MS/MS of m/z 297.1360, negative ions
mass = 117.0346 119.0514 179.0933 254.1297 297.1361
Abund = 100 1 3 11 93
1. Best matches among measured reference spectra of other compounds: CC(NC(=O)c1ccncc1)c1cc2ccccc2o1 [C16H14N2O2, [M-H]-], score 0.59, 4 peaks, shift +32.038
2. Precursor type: [M-H]-
3. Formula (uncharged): C16H18N4O2
4. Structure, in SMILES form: CC(C)c1nnc(CNC(=O)c2coc3ccccc23)n1C
5. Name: N-{[4-methyl-5-(propan-2-yl)-4H-1,2,4-triazol-3-yl]methyl}-1-benzofuran-3-carboxamide
6. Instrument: Bruker timsTOF Pro 2
7. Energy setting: 20 eV
8. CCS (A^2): 176.2
